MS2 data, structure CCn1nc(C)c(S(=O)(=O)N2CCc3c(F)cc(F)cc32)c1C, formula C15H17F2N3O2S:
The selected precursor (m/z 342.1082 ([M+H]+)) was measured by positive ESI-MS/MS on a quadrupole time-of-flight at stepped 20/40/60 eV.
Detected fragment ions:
strong (>30%): 109.0768 124.1004 [C7H12N2+] 342.1085 [C15H18F2N3O2S+]
medium (5-30%): 95.0611 96.0687 [C5H8N2+] 108.0814 154.0469 [C8H6F2N+] 155.0546 187.0541 189.0698
weak (<5%): 80.0498 [C5H6N+] 97.0762 [C5H9N2+] 123.0925
